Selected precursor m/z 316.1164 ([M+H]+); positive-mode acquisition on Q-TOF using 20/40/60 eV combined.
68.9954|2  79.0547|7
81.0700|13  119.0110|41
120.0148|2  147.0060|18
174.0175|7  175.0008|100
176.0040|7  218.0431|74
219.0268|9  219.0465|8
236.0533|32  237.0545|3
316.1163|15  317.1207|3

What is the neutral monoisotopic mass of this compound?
315.1082
Predicted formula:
C15H16F3NO3
Product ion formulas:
236.0533 C9H9F3NO3+; 218.0431 C9H7F3NO2+; 175.0008 C7H2F3O2+; 147.0060 C6H2F3O+; 119.0110 C5H2F3+
Enter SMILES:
O=C(c1cc(F)c(F)c(O)c1F)N1CCOCC12CCCC2
Exam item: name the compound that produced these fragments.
2,3,6-trifluoro-5-{9-oxa-6-azaspiro[4.5]decane-6-carbonyl}phenol
